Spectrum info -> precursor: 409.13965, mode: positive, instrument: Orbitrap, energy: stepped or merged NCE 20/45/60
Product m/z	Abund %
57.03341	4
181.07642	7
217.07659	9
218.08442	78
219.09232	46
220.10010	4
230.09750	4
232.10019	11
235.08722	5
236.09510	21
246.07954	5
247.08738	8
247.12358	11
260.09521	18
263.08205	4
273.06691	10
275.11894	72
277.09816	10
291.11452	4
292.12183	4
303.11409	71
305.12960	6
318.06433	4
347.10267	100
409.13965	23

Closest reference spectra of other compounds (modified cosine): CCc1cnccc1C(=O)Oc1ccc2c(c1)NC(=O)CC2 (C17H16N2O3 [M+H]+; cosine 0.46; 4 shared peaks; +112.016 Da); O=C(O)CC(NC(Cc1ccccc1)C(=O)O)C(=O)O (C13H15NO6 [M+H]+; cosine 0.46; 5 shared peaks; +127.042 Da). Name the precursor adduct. [M+H]+. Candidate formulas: C22H20N2O6 (+0.6 ppm), C24H25O2PS (+2.7 ppm), C21H15F3N6 (+3.3 ppm), C15H22F6N2O2S (+4.3 ppm); 93 CHNOPSFCl formulas within 5 ppm. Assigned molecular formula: C22H20N2O6. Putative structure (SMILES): CCC1(O)C(=O)OCc2c1cc1n(c2=O)C(OCCO)c2cc3ccccc3nc2-1.
